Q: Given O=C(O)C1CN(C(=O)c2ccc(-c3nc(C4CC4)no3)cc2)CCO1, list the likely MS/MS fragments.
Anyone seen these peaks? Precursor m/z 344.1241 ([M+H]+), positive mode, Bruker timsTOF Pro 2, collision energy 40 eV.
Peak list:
dominant:
104.026	132.021	213.066
intermediate:
103.018	140.050	185.070
minor:
115.055	157.077	168.045	184.062
Collision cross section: 186.7
